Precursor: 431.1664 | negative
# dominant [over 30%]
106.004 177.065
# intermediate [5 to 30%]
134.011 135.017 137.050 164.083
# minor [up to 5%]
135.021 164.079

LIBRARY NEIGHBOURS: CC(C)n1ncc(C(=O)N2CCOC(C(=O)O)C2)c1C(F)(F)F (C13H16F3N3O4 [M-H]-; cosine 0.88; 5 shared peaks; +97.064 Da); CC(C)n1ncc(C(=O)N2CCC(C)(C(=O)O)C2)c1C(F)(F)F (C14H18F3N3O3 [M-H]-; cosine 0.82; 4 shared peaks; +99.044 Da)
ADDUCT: [M+HCOO]-
FORMULA: C16H21F3N6O2
SMILES: COCc1nc2n(n1)CC(NC(=O)c1cnn(C(C)C)c1C(F)(F)F)CC2
INSTRUMENT: Bruker timsTOF Pro 2
COLLISION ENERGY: 60 eV
CCS: 206.0
